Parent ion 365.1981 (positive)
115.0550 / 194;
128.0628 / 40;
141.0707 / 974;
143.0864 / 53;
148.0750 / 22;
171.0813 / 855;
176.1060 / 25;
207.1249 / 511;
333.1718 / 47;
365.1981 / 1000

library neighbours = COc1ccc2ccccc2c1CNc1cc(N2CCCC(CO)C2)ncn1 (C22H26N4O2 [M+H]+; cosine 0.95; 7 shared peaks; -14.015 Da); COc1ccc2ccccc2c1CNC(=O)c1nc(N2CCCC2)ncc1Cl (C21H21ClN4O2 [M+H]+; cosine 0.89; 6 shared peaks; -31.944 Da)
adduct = [M+H]+
candidate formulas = C21H24N4O2 (+2.5 ppm), C17H29FO7 (+3.0 ppm), C10H26F2N6O6 (+7.2 ppm), C14H29N4O5P (+9.0 ppm), C15H29FN4O3S (-9.9 ppm); 49 CHNOPSFCl formulas within 10 ppm
formula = C21H24N4O2
smiles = COc1ccc2ccccc2c1CNc1cc(N2CCCC2CO)ncn1
instrument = Bruker timsTOF Pro 2
collision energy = stepped 20/40/60 eV
ccs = 191.0
